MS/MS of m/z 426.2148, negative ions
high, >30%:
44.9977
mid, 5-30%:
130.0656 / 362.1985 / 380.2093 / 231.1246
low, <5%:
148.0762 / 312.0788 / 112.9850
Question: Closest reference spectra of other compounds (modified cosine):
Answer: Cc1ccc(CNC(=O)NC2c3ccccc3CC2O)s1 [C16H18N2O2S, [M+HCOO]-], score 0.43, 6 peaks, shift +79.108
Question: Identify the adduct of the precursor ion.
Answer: [M+HCOO]-
Question: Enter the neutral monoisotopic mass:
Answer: 381.2165
Question: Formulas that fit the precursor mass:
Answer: C21H27N5O2 (+0.3 ppm), C21H35NOS2 (+1.5 ppm), C16H28ClN9 (+2.6 ppm), C16H27F4N5O (+3.7 ppm); 18 CHNOPSFCl formulas within 5 ppm
Question: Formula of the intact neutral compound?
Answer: C21H27N5O2
Question: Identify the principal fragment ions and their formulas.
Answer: 380.2093 C21H26N5O2-, 362.1985 C21H24N5O-, 231.1246 C12H15N4O-, 148.0762 C9H10NO-, 130.0656 C9H8N-
Question: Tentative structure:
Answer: CN1CCN(c2ccc(CNC(=O)NC3c4ccccc4CC3O)cn2)CC1
Question: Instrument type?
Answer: Orbitrap ID-X
Question: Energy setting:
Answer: NCE 20
